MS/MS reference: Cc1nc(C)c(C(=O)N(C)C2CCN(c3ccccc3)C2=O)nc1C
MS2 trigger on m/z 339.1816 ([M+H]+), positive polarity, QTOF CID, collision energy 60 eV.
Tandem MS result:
**30-100%** 80.050 [C5H6N+]; 121.077 [C7H9N2+]; 106.066 [C7H8N+]
**5-30%** 123.093 [C7H11N2+]; 105.045 [C6H5N2+]; 77.039 [C6H5+]
**0-5%** 70.067 [C4H8N+]; 79.054 [C6H7+]
CCS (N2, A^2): 175.3
